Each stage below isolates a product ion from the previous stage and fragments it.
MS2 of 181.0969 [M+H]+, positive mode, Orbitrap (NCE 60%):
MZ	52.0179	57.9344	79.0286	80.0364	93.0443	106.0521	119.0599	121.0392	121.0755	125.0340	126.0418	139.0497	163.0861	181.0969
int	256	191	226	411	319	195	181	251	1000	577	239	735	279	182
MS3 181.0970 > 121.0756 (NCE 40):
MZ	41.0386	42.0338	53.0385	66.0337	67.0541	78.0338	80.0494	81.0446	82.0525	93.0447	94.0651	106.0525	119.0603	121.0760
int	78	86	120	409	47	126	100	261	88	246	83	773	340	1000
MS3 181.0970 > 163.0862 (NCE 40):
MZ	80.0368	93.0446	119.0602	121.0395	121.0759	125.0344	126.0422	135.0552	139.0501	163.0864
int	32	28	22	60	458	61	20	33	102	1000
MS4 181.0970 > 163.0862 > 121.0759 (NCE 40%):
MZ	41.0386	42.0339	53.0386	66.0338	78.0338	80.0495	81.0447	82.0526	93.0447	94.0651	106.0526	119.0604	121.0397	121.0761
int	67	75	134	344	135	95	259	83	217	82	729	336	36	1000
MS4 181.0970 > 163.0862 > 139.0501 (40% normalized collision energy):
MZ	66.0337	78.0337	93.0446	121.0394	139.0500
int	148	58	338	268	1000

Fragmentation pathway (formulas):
C9H13N2O2+ -(C2H4O2)-> C7H9N2+
C9H13N2O2+ -(H2O)-> C9H11N2O+ -(C2H2O)-> C7H9N2+
1. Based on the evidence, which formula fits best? C9H12N2O2
2. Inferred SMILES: c1nc2n(c1C(=O)O)C(C)CCC2
